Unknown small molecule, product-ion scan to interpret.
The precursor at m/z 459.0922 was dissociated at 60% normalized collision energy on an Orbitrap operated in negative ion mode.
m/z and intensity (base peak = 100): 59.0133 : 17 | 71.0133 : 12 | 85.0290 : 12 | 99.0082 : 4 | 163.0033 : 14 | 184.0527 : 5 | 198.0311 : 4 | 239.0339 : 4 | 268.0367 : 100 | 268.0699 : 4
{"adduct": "[M-H]-", "formula": "C22H20O11", "smiles": "COc1c(OC2OC(C(=O)O)C(O)C(O)C2O)cc(O)c2c(=O)cc(-c3ccccc3)oc12", "name": "Wogonoside", "reported_from": "Scutellaria baicalensis, Scutellaria comosa, Scutellaria scandens, Scutellaria prostrata, among others"}
